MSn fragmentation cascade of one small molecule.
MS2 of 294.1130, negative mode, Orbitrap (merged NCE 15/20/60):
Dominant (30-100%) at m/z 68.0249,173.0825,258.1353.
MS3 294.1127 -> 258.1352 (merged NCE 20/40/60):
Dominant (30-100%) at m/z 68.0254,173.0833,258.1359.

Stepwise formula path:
C13H17ClN5O- -(ClH)-> C13H16N5O-
adduct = [M+Cl]-
formula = C13H17N5O
smiles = c1(NC(=O)C(C)CN)cccc(Cn2cncn2)c1
name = 3-amino-2-methyl-N-{3-[(1H-1,2,4-triazol-1-yl)methyl]phenyl}propanamide
